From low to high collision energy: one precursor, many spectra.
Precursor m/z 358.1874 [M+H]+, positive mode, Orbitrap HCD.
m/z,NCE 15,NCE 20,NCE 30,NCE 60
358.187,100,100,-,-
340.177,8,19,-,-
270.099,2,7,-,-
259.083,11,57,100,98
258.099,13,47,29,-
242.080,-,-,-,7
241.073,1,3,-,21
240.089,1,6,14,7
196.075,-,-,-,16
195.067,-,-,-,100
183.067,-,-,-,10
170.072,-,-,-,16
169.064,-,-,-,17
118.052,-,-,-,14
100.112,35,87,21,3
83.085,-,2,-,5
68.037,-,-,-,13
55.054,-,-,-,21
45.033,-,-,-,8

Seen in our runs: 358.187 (C18H24N5O3+) tops the low-energy scan, 195.067 (C11H7N4+) tops the high-energy scan.
Question: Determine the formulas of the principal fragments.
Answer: 340.177 C18H22N5O2+, 258.099 C12H12N5O2+, 241.073 C12H9N4O2+, 240.089 C12H10N5O+, 195.067 C11H7N4+, 183.067 C10H7N4+, 170.072 C10H8N3+, 169.064 C10H7N3+
Question: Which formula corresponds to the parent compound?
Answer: C18H23N5O3
Question: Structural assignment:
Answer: CC(C)(C)C(CO)NC(=O)c1nn(-c2c[n+]([O-])ccn2)c2c1CC1CC21
Question: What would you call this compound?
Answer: Olorinab
